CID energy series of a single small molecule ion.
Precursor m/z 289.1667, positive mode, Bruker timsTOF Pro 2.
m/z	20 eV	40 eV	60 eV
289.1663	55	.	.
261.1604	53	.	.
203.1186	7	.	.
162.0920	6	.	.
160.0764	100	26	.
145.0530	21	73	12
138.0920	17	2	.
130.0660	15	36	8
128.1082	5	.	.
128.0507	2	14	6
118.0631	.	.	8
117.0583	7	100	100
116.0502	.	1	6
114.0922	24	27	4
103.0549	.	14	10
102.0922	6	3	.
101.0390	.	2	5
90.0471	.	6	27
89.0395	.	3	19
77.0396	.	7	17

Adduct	[M+H]+
Fragments	145.0530 C7H5N4+; 114.0922 C6H12NO+; 90.0471 C7H6+; 89.0395 C7H5+; 77.0396 C6H5+
Formula	C15H20N4O2
Smiles	COc1cccc(-n2cc(CN3CCOCC3C)nn2)c1
